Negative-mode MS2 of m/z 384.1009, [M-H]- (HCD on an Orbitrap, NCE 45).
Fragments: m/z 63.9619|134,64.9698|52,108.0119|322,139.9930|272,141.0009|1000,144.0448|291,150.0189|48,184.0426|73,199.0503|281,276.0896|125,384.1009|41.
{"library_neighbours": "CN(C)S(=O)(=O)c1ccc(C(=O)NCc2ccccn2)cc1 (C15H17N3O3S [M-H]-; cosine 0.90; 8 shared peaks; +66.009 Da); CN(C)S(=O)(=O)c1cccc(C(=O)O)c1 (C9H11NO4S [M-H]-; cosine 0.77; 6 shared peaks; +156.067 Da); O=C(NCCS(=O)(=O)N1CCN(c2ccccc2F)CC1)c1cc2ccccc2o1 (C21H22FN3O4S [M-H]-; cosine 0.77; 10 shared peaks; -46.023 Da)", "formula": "C19H19N3O4S", "groups": "amide; sulfonamide; benzene ring; pyridine; furan", "smiles": "CN(C)S(=O)(=O)c1ccc(C(=O)NCc2ccnc(-c3ccco3)c2)cc1", "name": "4-(dimethylsulfamoyl)-N-{[2-(furan-2-yl)pyridin-4-yl]methyl}benzamide"}
